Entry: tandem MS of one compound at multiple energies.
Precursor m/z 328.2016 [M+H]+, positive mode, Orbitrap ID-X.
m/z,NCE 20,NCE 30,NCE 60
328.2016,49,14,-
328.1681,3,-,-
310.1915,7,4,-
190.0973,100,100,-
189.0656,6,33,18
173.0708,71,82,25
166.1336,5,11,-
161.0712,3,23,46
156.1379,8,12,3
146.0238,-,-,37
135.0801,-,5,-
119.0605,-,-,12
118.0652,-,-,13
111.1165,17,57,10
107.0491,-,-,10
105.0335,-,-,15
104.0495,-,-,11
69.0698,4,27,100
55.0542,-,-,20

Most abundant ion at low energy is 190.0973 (C10H12N3O+); at high energy it is 69.0698 (C5H9+).
Formula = C19H25N3O2
Smiles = c1(CCNC(=O)C2CCC(C)(C)CC2)nnc(-c2ccccc2)o1
